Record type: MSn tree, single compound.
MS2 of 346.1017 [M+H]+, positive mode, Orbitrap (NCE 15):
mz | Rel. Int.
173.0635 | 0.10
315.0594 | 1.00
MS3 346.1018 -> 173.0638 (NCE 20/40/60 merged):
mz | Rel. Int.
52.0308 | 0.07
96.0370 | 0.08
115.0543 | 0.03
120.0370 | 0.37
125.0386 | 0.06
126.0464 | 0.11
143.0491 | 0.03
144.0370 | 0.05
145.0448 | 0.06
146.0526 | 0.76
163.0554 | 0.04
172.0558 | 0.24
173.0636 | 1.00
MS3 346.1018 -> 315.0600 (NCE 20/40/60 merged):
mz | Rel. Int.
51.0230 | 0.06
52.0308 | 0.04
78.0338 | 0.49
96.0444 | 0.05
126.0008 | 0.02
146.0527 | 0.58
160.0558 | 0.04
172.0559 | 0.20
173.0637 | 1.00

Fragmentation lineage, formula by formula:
C17H17FN3O2S+ -(CH5N)-> C16H12FN2O2S+
Question: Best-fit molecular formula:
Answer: C17H16FN3O2S
Question: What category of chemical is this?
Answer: Substituted pyrroles
Question: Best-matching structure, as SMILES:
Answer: CNCc1cc(-c2ccccc2F)n(S(=O)(=O)c2cccnc2)c1
Question: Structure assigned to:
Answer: Vonoprazan
